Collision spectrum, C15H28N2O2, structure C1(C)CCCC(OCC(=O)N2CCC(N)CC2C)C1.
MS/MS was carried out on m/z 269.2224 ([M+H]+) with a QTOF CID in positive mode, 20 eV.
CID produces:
mz,intensity
173.1292,100
156.1022,38
269.2227,25
98.0971,12
97.1015,6
